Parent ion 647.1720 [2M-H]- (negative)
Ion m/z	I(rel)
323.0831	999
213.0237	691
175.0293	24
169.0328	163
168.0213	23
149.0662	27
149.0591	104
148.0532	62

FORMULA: C13H16N4O4S
SMILES: n1(C)nnc(NS(=O)(=O)c2cc(C(=O)O)c(C)cc2C)c1C
INSTRUMENT: Bruker timsTOF Pro 2
COLLISION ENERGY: 20/40/60 eV combined
CCS: 235.8
